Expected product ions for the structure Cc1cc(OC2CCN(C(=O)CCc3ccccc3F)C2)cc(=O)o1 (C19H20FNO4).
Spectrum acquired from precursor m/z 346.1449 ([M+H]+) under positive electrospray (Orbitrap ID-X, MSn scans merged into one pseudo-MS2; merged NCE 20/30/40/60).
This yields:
43.0178 3 (C2H3O+), 68.9970 2, 69.0571 5 (C4H7N+), 70.0648 100 (C4H8N+), 103.0540 3 (C8H7+), 109.0446 7 (C7H6F+), 111.0676 3 (C6H9NO+), 123.0602 8 (C8H8F+), 127.0387 14 (C6H7O3+), 196.0967 4 (C10H14NO3+), 220.1132 27 (C13H15FNO+), 346.1444 17 (C19H21FNO4+)
